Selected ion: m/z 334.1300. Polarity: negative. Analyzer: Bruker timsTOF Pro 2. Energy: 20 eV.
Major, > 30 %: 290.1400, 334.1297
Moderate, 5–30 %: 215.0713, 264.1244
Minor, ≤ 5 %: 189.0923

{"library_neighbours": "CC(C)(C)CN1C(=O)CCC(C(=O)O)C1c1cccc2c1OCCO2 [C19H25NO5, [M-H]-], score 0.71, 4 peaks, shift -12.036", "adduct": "[M-H]-", "candidate_formulas": "C17H21NO6 (+1.2 ppm), C10H18F5N5O2 (-2.4 ppm), C13H25F4NS2 (+2.5 ppm), C9H24F2N5O2PS (+4.9 ppm), C11H19F2N7OS (+9.8 ppm); 50 CHNOPSFCl formulas within 10 ppm", "formula": "C17H21NO6", "precursor_ion": "C17H20NO6-", "fragments": "290.1400 C16H20NO4-; 264.1244 C14H18NO4-; 215.0713 C13H11O3-", "rdbe": "8", "smiles": "COCCN1C(=O)CCC(C(=O)O)C1c1cccc2c1OCCO2"}
